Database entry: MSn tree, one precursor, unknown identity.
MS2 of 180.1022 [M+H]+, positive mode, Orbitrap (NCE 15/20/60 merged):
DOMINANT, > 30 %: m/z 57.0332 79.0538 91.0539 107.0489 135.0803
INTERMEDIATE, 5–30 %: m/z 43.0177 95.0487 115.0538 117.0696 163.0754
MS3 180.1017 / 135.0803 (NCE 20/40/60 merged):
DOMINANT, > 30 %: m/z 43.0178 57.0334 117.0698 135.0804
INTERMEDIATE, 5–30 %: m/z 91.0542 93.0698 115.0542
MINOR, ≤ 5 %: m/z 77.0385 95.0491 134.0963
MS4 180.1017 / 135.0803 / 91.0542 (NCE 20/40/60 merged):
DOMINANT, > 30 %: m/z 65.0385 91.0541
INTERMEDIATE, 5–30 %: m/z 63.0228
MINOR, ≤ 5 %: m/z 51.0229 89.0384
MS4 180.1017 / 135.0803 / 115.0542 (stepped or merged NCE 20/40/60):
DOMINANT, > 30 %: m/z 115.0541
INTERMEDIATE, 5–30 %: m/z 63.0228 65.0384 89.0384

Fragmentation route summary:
C10H14NO2+, minus CH3NO gives C9H11O+, minus C2H4O gives C7H7+
C10H14NO2+, minus CH3NO gives C9H11O+, minus H4O gives C9H7+
1. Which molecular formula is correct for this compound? C10H13NO2
2. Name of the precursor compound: 2-amino-2-phenylbutanoic acid
3. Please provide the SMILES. CCC(N)(C(=O)O)c1ccccc1
